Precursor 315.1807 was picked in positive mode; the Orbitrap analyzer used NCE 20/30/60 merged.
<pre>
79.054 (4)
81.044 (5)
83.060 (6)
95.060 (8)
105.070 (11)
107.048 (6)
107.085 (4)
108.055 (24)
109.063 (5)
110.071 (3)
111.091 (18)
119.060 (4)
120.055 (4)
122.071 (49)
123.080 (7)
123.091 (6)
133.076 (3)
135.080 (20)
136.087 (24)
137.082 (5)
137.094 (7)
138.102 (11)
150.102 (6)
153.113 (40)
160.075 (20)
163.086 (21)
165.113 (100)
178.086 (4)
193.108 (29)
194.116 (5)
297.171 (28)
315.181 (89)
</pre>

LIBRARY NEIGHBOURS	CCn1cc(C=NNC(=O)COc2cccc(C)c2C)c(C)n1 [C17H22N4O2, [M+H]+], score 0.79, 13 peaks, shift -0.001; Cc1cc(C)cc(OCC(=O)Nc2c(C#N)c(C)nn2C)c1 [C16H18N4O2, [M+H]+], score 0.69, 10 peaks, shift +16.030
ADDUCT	[M+H]+
CANDIDATE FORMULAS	C17H22N4O2 (-2.7 ppm), C8H24FN8O2P (-3.1 ppm), C9H24ClFN8O (-3.6 ppm), C11H27ClN4O4 (+4.3 ppm), C10H22N10S (-4.9 ppm); 16 CHNOPSFCl formulas within 5 ppm
FORMULA	C17H22N4O2
PRECURSOR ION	C17H23N4O2+
GROUPS	amide; benzene ring; pyrazole
SMILES	CCn1ncc(C=NNC(=O)COc2cc(C)cc(C)c2)c1C
